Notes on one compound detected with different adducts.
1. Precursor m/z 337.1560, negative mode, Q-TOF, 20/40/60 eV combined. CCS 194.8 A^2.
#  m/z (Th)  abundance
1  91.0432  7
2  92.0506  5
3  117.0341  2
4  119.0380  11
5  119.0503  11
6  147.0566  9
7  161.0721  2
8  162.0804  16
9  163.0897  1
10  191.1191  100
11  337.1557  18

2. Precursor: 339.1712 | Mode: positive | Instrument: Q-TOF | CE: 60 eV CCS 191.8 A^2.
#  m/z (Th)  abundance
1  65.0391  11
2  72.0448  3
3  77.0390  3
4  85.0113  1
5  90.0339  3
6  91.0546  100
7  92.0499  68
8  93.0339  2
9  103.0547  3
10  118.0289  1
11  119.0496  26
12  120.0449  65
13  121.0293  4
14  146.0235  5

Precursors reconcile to 338.1633 from 337.1560 as [M-H]-; 338.1639 from 339.1712 as [M+H]+.
1. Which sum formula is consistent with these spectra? C20H22N2O3
2. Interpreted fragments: from the [M+H]+ precursor, 120.0449 C7H6NO+, 119.0496 C8H7O+, 92.0499 C6H6N+, 91.0546 C7H7+, 65.0391 C5H5+
3. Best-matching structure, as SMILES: CCN(CC)C(=O)c1ccc(NC(=O)C2Cc3ccccc3O2)cc1
